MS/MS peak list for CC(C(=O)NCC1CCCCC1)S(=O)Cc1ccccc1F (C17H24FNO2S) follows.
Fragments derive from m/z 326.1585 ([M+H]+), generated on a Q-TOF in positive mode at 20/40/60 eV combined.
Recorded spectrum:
1) 109.0451 , 100 [C7H6F+]
2) 169.1461 , 30 [C10H19NO+]
3) 168.1386 , 28 [C10H18NO+]
4) 140.1074 , 20 [C8H14NO+]
5) 326.1589 , 15 [C17H25FNO2S+]
6) 74.0603 , 12 [C3H8NO+]
7) 141.0172 , 12 [C7H6FS+]
8) 81.0701 , 9 [C6H9+]
9) 83.0293 , 9
10) 87.0680 , 5 [C4H9NO+]
11) 86.0602 , 3 [C4H8NO+]
12) 96.0935 , 3 [C7H12+]
13) 200.1104 , 2 [C10H18NOS+]
14) 97.1010 , 2 [C7H13+]
